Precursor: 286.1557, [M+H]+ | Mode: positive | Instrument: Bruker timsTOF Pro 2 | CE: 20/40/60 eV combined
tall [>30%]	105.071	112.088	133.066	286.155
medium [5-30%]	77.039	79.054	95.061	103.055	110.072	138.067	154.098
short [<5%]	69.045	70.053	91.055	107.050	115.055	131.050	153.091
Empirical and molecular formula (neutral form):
C16H19N3O2
Give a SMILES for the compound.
Cc1n[nH]c(C)c1NC(=O)CC1CCOc2ccccc21
